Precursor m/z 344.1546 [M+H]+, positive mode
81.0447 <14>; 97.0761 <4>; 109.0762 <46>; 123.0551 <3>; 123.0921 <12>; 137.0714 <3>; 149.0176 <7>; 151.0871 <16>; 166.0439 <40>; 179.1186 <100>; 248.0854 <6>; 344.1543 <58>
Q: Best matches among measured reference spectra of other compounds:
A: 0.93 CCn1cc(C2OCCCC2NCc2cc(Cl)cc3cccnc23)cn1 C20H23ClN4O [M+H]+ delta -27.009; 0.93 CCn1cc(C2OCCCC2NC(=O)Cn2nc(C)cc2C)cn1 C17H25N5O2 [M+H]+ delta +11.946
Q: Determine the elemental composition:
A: C17H21N5OS
Q: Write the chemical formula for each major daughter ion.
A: 248.0854 C12H14N3OS+; 179.1186 C10H15N2O+; 166.0439 C7H8N3S+; 151.0871 C8H11N2O+; 149.0176 C7H5N2S+; 123.0921 C7H11N2+; 109.0762 C6H9N2+; 81.0447 C4H5N2+
Q: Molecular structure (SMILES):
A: CCn1cc(C2OCCCC2Nc2ncnc3sc(C)cc23)cn1
Q: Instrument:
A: Bruker timsTOF Pro 2
Q: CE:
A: 20/40/60 eV combined
Q: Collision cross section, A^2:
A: 183.3
